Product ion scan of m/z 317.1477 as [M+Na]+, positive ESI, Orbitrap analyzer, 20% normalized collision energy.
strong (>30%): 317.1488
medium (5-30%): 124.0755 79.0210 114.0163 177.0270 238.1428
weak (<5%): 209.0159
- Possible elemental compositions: C15H28ClFS (+0.2 ppm), C15H22N2O4 (+1.8 ppm), C12H23FN2O5 (-2.1 ppm); 11 CHNOPSFCl formulas within 5 ppm
- Molecular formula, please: C15H22N2O4
- Enter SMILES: CCOCC(=O)N1CC(OC)CC1COc1cccnc1
